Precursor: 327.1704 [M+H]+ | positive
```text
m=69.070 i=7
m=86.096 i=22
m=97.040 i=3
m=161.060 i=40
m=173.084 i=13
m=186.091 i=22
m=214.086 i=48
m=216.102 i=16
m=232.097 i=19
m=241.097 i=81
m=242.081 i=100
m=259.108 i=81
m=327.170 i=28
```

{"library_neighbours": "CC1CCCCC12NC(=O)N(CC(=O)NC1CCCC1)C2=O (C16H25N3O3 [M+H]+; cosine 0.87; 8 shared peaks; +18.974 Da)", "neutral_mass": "326.1630", "formula": "C19H22N2O3", "rdbe": "10", "smiles": "CC1Cc2cc(-c3cc(CC(=O)NC4CCCC4)no3)ccc2O1", "name": "N-cyclopentyl-2-(5-(2-methyl-2,3-dihydrobenzofuran-5-yl)isoxazol-3-yl)acetamide", "instrument": "Orbitrap ID-X", "collision_energy": "NCE 30%"}
